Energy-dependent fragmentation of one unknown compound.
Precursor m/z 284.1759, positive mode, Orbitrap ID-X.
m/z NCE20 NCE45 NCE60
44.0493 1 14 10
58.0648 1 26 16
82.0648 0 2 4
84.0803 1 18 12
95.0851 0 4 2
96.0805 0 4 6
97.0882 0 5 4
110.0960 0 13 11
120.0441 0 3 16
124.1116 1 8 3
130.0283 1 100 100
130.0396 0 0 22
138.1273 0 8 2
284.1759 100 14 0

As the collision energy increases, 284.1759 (C17H22N3O+) gives way to 130.0283 (C8H4NO+) as the dominant ion.
1. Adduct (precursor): [M+H]+
2. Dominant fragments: 130.0283 C8H4NO+; 120.0441 C7H6NO+; 110.0960 C7H12N+; 84.0803 C5H10N+; 58.0648 C3H8N+; 44.0493 C2H6N+
3. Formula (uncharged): C17H21N3O
4. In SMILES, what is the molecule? CN1CCCC2CN(C(=O)c3cccc(C#N)c3)CCC21
